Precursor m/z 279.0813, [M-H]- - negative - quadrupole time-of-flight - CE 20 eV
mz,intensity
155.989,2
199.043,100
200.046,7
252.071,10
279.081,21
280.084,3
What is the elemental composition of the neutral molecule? C13H16N2O3S
Calculated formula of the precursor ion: C13H15N2O3S-
Top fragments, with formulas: 252.071 C12H14NO3S-; 199.043 C9H11O3S-
Which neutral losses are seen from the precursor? CHN (hydrogen cyanide) to 252.071
Q: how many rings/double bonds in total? 7
Functional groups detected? nitrile, sulfonamide, benzene ring
Top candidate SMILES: CC(C)Oc1ccc(S(=O)(=O)NC2(C#N)CC2)cc1
